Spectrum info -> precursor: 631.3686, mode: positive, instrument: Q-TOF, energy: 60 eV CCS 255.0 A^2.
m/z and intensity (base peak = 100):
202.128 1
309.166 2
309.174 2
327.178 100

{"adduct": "[2M+Na]+", "neutral_mass": "304.1899", "formula": "C16H24N4O2"}
